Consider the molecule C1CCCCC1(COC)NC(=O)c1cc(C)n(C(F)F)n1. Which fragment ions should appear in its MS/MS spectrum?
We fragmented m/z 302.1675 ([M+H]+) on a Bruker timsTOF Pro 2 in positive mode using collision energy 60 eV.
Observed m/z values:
[67.055,2]
[77.039,2]
[81.045,3]
[91.055,2]
[93.071,6]
[95.086,22]
[109.040,100]
[131.043,3]
[159.038,55]
Collision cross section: 167.3
